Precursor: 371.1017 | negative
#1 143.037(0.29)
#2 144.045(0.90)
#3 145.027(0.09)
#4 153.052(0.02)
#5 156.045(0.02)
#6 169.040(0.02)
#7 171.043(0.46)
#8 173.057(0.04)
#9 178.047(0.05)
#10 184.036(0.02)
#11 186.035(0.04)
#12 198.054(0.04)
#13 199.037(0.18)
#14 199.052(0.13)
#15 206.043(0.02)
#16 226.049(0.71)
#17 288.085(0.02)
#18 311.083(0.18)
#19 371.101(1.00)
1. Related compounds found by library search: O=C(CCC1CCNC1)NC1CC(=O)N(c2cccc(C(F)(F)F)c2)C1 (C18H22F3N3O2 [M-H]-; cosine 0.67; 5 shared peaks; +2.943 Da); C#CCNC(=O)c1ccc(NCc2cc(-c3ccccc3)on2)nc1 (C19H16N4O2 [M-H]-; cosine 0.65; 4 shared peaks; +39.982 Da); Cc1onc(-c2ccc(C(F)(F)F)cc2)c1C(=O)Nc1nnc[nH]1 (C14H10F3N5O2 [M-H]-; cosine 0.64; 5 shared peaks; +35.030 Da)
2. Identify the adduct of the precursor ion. [M-H]-
3. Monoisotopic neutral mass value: 372.1086
4. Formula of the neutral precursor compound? C20H15F3N2O2
5. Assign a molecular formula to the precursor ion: C20H14F3N2O2-
6. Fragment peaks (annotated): 311.083 C20H11N2O2-; 226.049 C11H7F3NO-; 171.043 C9H6F3-; 144.045 C9H6NO-; 143.037 C9H5NO-
7. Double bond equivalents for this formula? 13
8. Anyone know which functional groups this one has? amide; benzene ring; pyridine; trifluoromethyl
9. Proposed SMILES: O=C(c1c[nH]c(=O)c2ccccc12)N1CCc2cccc(C(F)(F)F)c2C1
10. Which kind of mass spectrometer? Bruker timsTOF Pro 2
11. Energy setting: 40 eV
12. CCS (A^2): 186.2
